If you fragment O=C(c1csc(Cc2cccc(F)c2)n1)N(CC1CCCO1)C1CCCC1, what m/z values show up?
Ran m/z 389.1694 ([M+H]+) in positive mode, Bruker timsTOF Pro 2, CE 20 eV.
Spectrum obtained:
|m/z|I(rel) %|assignment|
|:---|:---|:---|
|220.023|3|C11H7FNOS+|
|237.050|8|C11H10FN2OS+|
|303.097|4|C16H16FN2OS+|
|321.107|100|C16H18FN2O2S+|
|389.170|44|C21H26FN2O2S+|
